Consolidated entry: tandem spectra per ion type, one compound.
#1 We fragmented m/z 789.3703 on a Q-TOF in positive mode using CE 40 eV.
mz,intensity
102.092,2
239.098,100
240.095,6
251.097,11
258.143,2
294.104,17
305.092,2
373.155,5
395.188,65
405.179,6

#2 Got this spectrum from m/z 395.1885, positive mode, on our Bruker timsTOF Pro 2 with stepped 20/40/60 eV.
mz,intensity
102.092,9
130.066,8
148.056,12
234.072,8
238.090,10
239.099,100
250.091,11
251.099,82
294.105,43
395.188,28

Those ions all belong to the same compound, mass 394.1815 from 789.3703 as [2M+H]+; 394.1812 from 395.1885 as [M+H]+.
Formula	C22H23FN4O2
Fragments	from the [2M+H]+ precursor, 395.188 C22H24FN4O2+, 294.104 C17H13FN3O+, 251.097 C16H12FN2+, 239.098 C15H12FN2+
Smiles	O=C(NCc1cn(-c2ccccc2)nc1-c1ccc(F)cc1)NC1CCCOC1
